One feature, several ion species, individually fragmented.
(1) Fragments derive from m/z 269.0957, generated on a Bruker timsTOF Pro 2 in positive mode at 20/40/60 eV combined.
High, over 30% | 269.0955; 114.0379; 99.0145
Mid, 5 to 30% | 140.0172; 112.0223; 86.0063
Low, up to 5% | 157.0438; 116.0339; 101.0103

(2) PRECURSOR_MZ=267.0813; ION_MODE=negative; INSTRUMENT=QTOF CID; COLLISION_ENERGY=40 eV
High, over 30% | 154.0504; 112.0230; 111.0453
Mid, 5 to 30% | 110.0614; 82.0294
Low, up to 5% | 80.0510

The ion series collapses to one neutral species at 268.0884 from 269.0957 as [M+H]+, 268.0886 from 267.0813 as [M-H]-.
1. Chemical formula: C12H16N2O3S
2. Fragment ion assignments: from the [M-H]- precursor, 154.0504 C7H8NO3-; 112.0230 C5H6NS-; 111.0453 C6H7O2-; 110.0614 C6H8NO-; 82.0294 C4H4NO-
3. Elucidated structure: O=C(NC1CCC(C(=O)O)C1)c1cnc(CC)s1
